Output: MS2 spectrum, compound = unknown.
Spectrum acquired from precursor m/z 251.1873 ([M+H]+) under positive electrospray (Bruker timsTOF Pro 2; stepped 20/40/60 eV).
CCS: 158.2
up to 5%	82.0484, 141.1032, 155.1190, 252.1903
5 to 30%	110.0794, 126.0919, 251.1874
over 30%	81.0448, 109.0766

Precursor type [M+H]+; M(neutral) = 251.1873 - 1.0073 = 250.1800 Da.
10 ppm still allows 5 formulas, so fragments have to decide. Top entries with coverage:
C10H23FN4O2 -1.9 ppm, 54%
C13H22N4O +2.6 ppm, 93%
C11H27N2O2P -4.0 ppm, 0%
C12H26O5 +8.0 ppm, 0%
Fragment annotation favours C13H22N4O, with a +2.6 ppm error and RDBE of 5.
Candidate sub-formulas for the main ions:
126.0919 C7H12NO+, loss of C6H11N3
109.0766 C6H9N2+, loss of C7H14N2O
81.0448 C4H5N2+, loss of C9H18N2O
Fragment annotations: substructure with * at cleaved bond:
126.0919 *C(C)CN1CCCC1=O
109.0766 *Cc1ccnn1CC
It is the C13H22N4O compound drawn as C(C)(CN1CCCC1=O)NCc1ccnn1CC.
